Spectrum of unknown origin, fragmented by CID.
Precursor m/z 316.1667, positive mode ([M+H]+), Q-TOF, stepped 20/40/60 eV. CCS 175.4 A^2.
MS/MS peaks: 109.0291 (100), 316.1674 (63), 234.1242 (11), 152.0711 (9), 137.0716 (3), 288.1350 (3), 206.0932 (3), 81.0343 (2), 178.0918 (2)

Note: [M+H]+ assumed; M = 316.1667 - 1.0073 = 315.1594 Da.
Mass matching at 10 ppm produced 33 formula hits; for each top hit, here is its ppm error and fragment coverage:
C17H21N3O3 +3.6 ppm, 98%
C11H22N7O2P +6.9 ppm, 100%
C10H18FN9O2 +8.5 ppm, 100%
Equal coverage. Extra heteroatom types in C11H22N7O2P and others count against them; C17H21N3O3 stands (+3.6 ppm, RDBE 9).
Candidate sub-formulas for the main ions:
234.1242 C12H16N3O2+, loss of C5H6O
152.0711 C8H10NO2+, loss of C9H12N2O
109.0291 C6H5O2+, loss of C11H17N3O
Substructure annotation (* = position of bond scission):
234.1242 *C(=O)N1CCN(c2cccc(OCC)n2)CC1
109.0291 *C(=O)c1occc1C
Annotation: CCOc1cccc(N2CCN(C(=O)c3occc3C)CC2)n1, C17H21N3O3
